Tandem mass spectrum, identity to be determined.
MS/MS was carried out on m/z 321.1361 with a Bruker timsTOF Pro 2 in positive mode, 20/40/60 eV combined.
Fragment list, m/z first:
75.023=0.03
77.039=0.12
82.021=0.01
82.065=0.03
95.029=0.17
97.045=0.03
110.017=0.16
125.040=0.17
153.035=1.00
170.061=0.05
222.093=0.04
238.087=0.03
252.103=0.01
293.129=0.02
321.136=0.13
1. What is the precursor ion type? [M+H]+
2. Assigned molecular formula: C15H17FN4O3
3. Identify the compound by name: 1-(2-fluoro-3-methoxybenzoyl)-3-[(1H-1,2,3-triazol-1-yl)methyl]pyrrolidin-3-ol
4. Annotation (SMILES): COc1cccc(C(=O)N2CCC(O)(Cn3ccnn3)C2)c1F
